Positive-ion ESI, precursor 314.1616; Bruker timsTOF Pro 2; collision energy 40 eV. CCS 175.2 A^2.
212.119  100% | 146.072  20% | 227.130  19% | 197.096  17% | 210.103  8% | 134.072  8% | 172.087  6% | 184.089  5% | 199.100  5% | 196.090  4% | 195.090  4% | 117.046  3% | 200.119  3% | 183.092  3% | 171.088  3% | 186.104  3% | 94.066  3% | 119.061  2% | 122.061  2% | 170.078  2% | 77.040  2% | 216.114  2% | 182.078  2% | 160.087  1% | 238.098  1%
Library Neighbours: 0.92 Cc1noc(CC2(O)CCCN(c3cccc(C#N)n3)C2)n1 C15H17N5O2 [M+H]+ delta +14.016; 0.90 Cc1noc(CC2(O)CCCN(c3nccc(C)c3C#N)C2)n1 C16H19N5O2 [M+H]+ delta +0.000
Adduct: [M+H]+
Neutral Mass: 313.1539
Formula: C16H19N5O2
Fragments: 227.130 C13H15N4+, 212.119 C13H14N3+, 210.103 C13H12N3+, 199.100 C11H11N4+, 184.089 C11H10N3+, 172.087 C10H10N3+, 146.072 C8H8N3+, 134.072 C7H8N3+
Smiles: Cc1ccc(C#N)c(N2CCCC(O)(Cc3nc(C)no3)C2)n1
